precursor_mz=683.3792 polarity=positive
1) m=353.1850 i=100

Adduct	[2M+Na]+
Formula	C19H26N2O3
Instrument	Bruker timsTOF Pro 2
Collision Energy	40 eV
Ccs	242.7
